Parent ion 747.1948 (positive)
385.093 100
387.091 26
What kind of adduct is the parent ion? [2M+Na]+. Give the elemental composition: C18H19ClN2O4. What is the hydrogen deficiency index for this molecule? 10. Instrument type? Bruker timsTOF Pro 2. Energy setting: 20/40/60 eV combined. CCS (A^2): 251.5.
